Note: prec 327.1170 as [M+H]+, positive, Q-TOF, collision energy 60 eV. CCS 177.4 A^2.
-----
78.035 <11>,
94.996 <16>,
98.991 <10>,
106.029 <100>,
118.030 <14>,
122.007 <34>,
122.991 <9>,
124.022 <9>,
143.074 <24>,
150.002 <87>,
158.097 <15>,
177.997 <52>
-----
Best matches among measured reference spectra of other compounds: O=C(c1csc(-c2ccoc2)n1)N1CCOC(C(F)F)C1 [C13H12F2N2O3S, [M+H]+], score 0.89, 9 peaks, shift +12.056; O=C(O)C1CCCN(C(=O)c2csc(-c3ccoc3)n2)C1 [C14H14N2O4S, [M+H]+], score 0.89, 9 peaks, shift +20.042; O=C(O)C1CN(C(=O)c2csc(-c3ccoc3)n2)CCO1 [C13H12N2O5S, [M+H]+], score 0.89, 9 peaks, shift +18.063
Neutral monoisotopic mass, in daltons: 326.1089
Formula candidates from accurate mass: C9H20FN6O2PS (+2.2 ppm), C18H18N2O2S (+2.5 ppm), C20H16F2O2 (-6.5 ppm); 66 CHNOPSFCl formulas within 10 ppm
Molecular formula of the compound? C18H18N2O2S
Peak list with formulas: 177.997 C8H4NO2S+; 150.002 C7H4NOS+; 122.007 C6H4NS+
Inferred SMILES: CCc1cccc(CC)c1NC(=O)c1csc(-c2ccoc2)n1
Which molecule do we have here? N-(2,6-diethylphenyl)-2-(furan-3-yl)-1,3-thiazole-4-carboxamide
